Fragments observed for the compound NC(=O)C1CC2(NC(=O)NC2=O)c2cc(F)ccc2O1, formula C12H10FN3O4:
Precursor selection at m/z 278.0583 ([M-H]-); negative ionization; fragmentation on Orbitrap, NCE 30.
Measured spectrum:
[41.9980, 100] = CNO-, [136.0196, 3], [149.0399, 3], [165.0347, 3], [190.0299, 4] = C10H5FNO2-, [192.0455, 45] = C10H7FNO2-, [207.0201, 5], [233.0359, 2] = C11H6FN2O3-, [235.0512, 9] = C11H8FN2O3-, [278.0570, 51] = C12H9FN3O4-
